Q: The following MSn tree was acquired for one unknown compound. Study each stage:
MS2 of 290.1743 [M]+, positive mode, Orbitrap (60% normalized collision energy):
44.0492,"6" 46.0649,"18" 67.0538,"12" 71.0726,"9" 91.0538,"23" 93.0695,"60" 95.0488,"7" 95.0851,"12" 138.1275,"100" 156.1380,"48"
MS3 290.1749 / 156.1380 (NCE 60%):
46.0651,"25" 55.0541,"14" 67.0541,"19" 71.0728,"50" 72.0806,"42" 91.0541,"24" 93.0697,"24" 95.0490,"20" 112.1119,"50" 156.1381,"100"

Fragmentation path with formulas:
C17H24NO3+, minus C8H6O2 gives C9H18NO+
1. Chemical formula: C17H24NO3+
2. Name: Methylhomatropine
3. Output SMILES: C[N+]1(C)C2CCC1CC(OC(=O)C(O)c1ccccc1)C2
